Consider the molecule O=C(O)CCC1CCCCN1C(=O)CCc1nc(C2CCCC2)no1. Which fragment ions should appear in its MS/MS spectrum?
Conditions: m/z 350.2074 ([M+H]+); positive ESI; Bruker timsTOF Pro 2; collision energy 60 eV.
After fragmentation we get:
77.039 (5)
79.055 (6)
81.071 (11)
83.060 (23)
84.044 (5)
93.070 (3)
94.065 (6)
95.086 (11)
100.041 (3)
105.070 (2)
111.093 (3)
122.097 (6)
123.081 (5)
137.072 (13)
138.092 (4)
140.107 (100)
165.066 (5)
CCS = 186.8
